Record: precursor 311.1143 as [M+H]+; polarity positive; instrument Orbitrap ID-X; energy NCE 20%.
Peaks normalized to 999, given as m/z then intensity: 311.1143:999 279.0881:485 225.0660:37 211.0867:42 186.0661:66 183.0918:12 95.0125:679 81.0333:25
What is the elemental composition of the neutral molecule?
C16H14N4O3
Canonical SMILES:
COCc1nc2ccccc2n1Cc1noc(-c2ccco2)n1
